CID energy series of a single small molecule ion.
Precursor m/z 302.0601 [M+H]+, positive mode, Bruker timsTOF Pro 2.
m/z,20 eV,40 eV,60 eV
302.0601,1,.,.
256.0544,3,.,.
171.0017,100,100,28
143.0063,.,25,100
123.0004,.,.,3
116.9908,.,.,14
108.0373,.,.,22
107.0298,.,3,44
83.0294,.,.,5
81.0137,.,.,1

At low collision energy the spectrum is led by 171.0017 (C8H5ClFO+); at high energy, 143.0063 (C7H5ClF+) takes over.
Note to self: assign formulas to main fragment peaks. 171.0017 C8H5ClFO+, 143.0063 C7H5ClF+, 108.0373 C7H5F+, 107.0298 C7H4F+. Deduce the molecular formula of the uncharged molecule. C13H13ClFNO4. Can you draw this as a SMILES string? Cc1cc(C(=O)N2CCOCC2C(=O)O)c(Cl)cc1F. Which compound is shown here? 4-(2-chloro-4-fluoro-5-methylbenzoyl)morpholine-3-carboxylic acid.
